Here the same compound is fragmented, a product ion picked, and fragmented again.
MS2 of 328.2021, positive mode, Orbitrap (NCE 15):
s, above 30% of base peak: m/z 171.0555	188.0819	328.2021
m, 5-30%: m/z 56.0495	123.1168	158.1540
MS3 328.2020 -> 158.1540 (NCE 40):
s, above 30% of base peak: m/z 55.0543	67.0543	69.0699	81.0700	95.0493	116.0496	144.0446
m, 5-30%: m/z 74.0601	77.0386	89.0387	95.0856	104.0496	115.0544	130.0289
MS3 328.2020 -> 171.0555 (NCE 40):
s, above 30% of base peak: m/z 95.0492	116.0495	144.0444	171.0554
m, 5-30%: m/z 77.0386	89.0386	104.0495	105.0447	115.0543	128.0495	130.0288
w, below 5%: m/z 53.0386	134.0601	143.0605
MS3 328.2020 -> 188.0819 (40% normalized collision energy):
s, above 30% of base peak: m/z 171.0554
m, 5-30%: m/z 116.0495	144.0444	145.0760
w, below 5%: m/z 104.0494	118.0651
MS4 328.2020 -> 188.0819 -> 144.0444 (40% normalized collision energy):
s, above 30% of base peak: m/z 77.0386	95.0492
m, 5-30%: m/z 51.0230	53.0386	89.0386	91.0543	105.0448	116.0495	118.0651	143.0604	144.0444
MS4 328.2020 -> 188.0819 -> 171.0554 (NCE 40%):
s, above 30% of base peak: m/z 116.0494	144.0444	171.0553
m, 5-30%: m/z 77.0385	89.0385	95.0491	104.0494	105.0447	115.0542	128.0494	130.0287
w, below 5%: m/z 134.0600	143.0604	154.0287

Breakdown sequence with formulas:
C19H26N3O2+ -(C10H6N2O)-> C9H20NO+
C19H26N3O2+ -(C9H19NO)-> C10H7N2O+
C19H26N3O2+ -(C9H16O)-> C10H10N3O+ -(CH4N2)-> C9H6NO+
C19H26N3O2+ -(C9H16O)-> C10H10N3O+ -(H3N)-> C10H7N2O+
{"adduct": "[M+H]+", "formula": "C19H25N3O2", "smiles": "CC(C)CC1CC(NC(=O)c2cn[nH]c2-c2ccccc2)CCO1"}
